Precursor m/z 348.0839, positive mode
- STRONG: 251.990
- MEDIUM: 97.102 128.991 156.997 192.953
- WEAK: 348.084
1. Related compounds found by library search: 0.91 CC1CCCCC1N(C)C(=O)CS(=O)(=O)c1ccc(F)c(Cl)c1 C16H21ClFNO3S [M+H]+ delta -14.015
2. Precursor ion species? [M+H]+
3. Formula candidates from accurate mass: C16H14F5NS (-0.3 ppm), C10H16F3N3O5S (+1.0 ppm), C15H19ClFNO3S (+2.3 ppm), C15H13N3O7 (+3.7 ppm), C12H18Cl2F3N3O (-3.7 ppm); 96 CHNOPSFCl formulas within 10 ppm
4. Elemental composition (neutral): C15H19ClFNO3S
5. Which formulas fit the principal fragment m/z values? 251.990 C8H8ClFNO3S+, 192.953 C6H3ClFO2S+, 156.997 C6H5O3S+, 128.991 C6H3ClF+, 97.102 C7H13+
6. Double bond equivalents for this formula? 6
7. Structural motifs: amide, sulfone, benzene ring, aryl fluoride, aryl chloride
8. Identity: 2-(3-chloro-4-fluorobenzenesulfonyl)-N-cycloheptylacetamide
9. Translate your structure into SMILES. C1CCCCC(NC(=O)CS(=O)(=O)c2ccc(F)c(Cl)c2)C1
10. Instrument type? Bruker timsTOF Pro 2
11. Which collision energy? stepped 20/40/60 eV
12. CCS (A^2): 181.3
